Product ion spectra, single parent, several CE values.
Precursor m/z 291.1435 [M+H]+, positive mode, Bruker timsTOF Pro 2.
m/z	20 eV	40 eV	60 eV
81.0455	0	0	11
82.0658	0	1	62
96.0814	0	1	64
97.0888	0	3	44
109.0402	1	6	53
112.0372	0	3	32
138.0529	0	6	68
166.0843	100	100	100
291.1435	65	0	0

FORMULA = C12H17F3N4O
SMILES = CN1CC(NC(=O)c2cn(C)cn2)CCC1C(F)(F)F
